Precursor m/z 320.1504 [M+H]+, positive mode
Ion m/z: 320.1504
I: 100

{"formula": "C18H17N5O", "groups": "methoxy, benzene ring, imidazole, pyrazole, pyrimidine", "smiles": "c1(-c2c(C)nn3c(-n4ccnc4)cc(C)nc23)ccccc1OC", "name": "7-(1H-imidazol-1-yl)-3-(2-methoxyphenyl)-2,5-dimethylpyrazolo[1,5-a]pyrimidine", "instrument": "Orbitrap ID-X", "collision_energy": "NCE 20"}
